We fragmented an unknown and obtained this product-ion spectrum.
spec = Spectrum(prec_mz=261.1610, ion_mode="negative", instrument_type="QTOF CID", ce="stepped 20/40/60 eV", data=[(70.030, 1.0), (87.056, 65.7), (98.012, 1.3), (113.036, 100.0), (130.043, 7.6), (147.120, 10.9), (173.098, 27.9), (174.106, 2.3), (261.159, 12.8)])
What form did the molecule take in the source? [M-H]-. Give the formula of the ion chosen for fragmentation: C15H21N2O2-. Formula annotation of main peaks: 173.098 C12H13O-; 113.036 C4H5N2O2-; 87.056 C3H7N2O-. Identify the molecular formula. C15H22N2O2. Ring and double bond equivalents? 6. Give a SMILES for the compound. CCCCc1ccc(CC(=O)NC(C)C(N)=O)cc1. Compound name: 2-[2-(4-butylphenyl)acetamido]propanamide.
